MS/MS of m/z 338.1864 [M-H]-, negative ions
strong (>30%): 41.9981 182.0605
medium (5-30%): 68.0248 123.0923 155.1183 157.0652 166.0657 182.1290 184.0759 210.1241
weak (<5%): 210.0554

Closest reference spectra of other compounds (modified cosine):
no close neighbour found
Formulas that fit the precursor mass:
C15H25F4N3O (+0.9 ppm), C17H29ClF3N (-1.1 ppm), C20H25N3O2 (-2.9 ppm), C14H30ClN3O4 (+3.5 ppm); 15 CHNOPSFCl formulas within 5 ppm
Based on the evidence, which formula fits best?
C20H25N3O2
Write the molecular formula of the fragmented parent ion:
C20H24N3O2-
Compound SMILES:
CN1CCC(CNC(=O)CNC(=O)c2ccc3ccccc3c2)CC1
MS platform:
Orbitrap ID-X
Collision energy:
60% (normalized)
